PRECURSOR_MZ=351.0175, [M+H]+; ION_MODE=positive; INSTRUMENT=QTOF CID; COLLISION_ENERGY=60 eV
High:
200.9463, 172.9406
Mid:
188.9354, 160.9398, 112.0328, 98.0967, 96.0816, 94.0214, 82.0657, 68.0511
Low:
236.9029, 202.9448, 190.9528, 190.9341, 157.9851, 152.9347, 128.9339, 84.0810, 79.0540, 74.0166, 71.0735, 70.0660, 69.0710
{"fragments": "172.9406 C6H3BrF+; 98.0967 C6H12N+; 96.0816 C6H10N+; 94.0214 C6H3F+; 82.0657 C5H8N+", "formula": "C12H16BrFN2O2S", "rdbe": "5", "groups": "secondary amine; sulfonamide; benzene ring; pyrrolidine; aryl fluoride; aryl bromide", "smiles": "O=S(=O)(NCCC1CCNC1)c1ccc(F)cc1Br"}
